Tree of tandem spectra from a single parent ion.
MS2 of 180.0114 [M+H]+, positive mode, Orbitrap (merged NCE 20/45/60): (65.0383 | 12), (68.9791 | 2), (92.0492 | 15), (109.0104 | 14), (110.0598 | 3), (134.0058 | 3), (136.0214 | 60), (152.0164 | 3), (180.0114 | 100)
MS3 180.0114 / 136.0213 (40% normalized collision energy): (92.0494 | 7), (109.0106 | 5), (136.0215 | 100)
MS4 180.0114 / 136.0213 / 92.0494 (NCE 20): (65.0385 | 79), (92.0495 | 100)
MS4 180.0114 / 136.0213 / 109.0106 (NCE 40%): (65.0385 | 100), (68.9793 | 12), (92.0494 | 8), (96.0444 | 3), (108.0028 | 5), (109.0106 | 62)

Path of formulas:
C8H6NO2S+, minus CO2 gives C7H6NS+, minus CS gives C6H6N+
C8H6NO2S+, minus CO2 gives C7H6NS+, minus CHN gives C6H5S+
Formula: C8H5NO2S
Smiles: c1ccc2cc(C(=O)O)sc2n1
